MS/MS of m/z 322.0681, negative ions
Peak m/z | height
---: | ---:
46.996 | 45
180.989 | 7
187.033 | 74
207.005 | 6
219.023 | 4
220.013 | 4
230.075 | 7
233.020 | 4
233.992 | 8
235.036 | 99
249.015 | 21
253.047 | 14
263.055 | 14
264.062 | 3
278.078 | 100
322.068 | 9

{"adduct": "[M-H]-", "formula": "C14H17N3O2S2", "rdbe": "8", "groups": "carboxylic acid; thioether; thiophene; pyrimidine", "smiles": "CSc1nc(N(C)CC(=O)O)c2c3c(sc2n1)CCCC3", "instrument": "Orbitrap ID-X", "collision_energy": "NCE 30%"}
